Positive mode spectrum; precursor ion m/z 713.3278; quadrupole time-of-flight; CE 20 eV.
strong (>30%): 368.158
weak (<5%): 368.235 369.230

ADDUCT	[2M+Na]+
FORMULA	C18H23N3O4
FRAGMENTS	368.158 C18H23N3NaO4+
